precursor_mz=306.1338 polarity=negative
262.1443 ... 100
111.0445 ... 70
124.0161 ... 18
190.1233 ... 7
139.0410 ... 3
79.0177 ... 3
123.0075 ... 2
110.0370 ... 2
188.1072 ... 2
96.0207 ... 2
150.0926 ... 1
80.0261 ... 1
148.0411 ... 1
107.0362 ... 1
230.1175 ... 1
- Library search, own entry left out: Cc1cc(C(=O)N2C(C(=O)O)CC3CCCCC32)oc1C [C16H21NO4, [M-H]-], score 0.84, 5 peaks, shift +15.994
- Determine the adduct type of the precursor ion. [M-H]-
- Give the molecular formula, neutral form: C16H21NO5
- Which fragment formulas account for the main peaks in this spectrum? 262.1443 C15H20NO3-; 190.1233 C12H16NO-; 124.0161 C6H4O3-; 111.0445 C6H7O2-
- Which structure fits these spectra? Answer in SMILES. C1C2CCCCC2N(C(=O)c2ccc(COC)o2)C1C(=O)O
- Instrument: Bruker timsTOF Pro 2
- Which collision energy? 40 eV
- CCS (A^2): 193.2
